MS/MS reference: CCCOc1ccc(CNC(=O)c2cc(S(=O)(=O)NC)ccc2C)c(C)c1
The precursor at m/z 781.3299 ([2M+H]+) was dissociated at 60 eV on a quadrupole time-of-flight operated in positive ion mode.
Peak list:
Dominant, > 30 %: 163.113 [C11H15O+], 121.066 [C8H9O+]
Intermediate, 5–30 %: 212.039 [C9H10NO3S+]
Minor, ≤ 5 %: 135.081 [C9H11O+]
